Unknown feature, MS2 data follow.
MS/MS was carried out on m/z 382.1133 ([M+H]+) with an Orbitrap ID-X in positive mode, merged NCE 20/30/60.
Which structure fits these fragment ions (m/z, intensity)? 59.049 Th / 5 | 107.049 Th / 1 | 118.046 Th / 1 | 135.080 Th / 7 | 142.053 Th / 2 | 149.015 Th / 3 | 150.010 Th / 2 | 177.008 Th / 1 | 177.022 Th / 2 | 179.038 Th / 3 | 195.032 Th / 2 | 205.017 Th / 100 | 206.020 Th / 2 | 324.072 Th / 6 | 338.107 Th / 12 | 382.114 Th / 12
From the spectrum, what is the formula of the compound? C19H17BClN3O3. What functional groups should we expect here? amide; benzene ring; pyrazole; aryl chloride. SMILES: CC1(C)OB(O)c2cc(NC(=O)c3ccc(-n4cccn4)cc3Cl)ccc21.
